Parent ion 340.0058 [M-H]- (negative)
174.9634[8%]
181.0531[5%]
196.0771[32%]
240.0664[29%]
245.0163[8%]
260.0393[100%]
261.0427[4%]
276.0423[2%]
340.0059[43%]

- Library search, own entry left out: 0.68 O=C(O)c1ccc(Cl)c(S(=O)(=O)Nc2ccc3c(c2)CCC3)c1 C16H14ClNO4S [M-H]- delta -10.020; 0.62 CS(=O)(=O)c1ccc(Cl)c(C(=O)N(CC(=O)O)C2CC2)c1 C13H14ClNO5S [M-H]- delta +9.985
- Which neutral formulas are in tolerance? C14H12ClNO5S (+1.8 ppm), C11H3F4N7S (+7.0 ppm), C11H8ClN5O6 (-9.5 ppm); 108 CHNOPSFCl formulas within 10 ppm
- Molecular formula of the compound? C14H12ClNO5S
- Functional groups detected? carboxylic acid; phenol; aniline nitrogen; sulfonamide; benzene ring; aryl chloride
- Give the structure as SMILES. CN(c1cccc(O)c1)S(=O)(=O)c1ccc(C(=O)O)cc1Cl
- Instrument: Bruker timsTOF Pro 2
- Energy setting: 20 eV
- Collision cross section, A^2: 163.4
